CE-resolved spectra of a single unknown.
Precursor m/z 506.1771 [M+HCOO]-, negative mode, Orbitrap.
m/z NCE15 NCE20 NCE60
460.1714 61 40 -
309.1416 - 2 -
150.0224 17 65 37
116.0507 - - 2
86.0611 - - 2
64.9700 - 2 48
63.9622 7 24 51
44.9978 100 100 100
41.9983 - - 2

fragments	460.1714 C23H27FN3O4S-, 150.0224 C4H8NO3S-, 64.9700 HO2S-, 63.9622 O2S-
formula	C23H28FN3O4S
smiles	O=C(NCc1ccccc1CS(=O)(=O)N1CCOCC1)N1CCCC1c1ccc(F)cc1
